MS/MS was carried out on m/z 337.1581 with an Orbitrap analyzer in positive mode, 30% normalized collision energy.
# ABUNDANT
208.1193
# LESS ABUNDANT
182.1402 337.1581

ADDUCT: [M+H]+
NEUTRAL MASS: 336.1510
CANDIDATE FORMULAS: C15H18F2N6O (-0.6 ppm), C15H26F2N2S2 (+0.8 ppm), C10H18F6N6 (+3.3 ppm), C14H22F2N2O5 (+3.4 ppm); 24 CHNOPSFCl formulas within 5 ppm
FORMULA: C15H18F2N6O
PRECURSOR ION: C15H19F2N6O+
FRAGMENTS: 208.1193 C9H14N5O+; 182.1402 C8H16N5+
SMILES: CN(C)c1ncc(NC(=O)Nc2cc(F)cc(F)c2)c(N(C)C)n1
